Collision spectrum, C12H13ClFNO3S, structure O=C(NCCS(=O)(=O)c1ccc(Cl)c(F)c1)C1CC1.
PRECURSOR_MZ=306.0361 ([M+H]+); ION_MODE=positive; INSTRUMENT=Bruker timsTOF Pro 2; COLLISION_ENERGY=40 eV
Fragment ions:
peak_mz  int  label
69.0334  100  C4H5O+
112.0757  3  C6H10NO+
128.9917  7  C6H3ClF+
156.9965  2  C6H5O3S+
192.9510  21
238.0103  16  C8H10ClFNO2S+
Collision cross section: 163.6
